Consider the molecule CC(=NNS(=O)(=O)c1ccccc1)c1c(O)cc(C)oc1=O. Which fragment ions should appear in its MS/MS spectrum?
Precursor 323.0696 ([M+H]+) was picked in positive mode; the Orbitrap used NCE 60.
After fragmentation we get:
	69.033 , 30
	85.028 , 54
	95.049 , 88
	105.044 , 36
	125.034 , 48
	143.045 , 100
	165.066 , 27
	166.050 , 38
